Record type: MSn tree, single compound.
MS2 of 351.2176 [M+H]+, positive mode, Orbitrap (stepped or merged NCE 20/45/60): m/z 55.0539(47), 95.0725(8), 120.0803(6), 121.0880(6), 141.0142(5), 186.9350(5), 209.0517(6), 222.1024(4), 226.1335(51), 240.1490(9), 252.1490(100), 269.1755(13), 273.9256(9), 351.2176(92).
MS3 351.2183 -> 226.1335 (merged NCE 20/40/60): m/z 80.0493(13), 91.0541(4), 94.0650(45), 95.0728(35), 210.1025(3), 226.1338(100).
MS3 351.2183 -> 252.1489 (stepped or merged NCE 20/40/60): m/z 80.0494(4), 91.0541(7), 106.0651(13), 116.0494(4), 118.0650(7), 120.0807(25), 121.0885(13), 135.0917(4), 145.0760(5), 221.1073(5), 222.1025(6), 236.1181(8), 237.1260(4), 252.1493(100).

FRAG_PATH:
C21H27N4O+ -(C7H11NO)-> C14H16N3+
C21H27N4O+ -(C5H9NO)-> C16H18N3+
Question: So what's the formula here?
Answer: C21H26N4O
Question: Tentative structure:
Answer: Cc1ccccc1Nc1nccc(C2CCCN(C(=O)C3CCC3)C2)n1
